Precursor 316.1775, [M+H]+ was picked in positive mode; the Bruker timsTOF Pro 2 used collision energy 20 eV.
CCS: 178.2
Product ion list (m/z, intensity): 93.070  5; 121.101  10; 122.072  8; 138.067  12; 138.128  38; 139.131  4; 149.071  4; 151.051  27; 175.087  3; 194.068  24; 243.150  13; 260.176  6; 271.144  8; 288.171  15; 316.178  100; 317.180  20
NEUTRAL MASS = 315.1695
FRAGMENTS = 194.068 C7H8N5O2+; 138.128 C9H16N+; 121.101 C9H13+; 93.070 C7H9+
FORMULA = C16H21N5O2
RDBE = 9
GROUPS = amide
SMILES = Cc1cn2nnc(C(=O)NC(C)C3CC4CCC3C4)c2c(=O)[nH]1
NAME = N-(1-{bicyclo[2.2.1]heptan-2-yl}ethyl)-6-methyl-4-oxo-4H,5H-[1,2,3]triazolo[1,5-a]pyrazine-3-carboxamide
